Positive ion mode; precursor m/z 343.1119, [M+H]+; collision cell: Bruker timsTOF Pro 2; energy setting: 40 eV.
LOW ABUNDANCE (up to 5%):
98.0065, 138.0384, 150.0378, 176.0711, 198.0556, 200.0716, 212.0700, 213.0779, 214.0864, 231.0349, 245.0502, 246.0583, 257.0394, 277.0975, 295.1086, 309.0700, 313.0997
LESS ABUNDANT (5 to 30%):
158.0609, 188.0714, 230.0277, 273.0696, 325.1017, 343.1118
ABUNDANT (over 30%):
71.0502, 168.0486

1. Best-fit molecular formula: C18H18N2O3S
2. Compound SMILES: COc1ccc2c(OCc3csc(C4CCCO4)n3)ccnc2c1
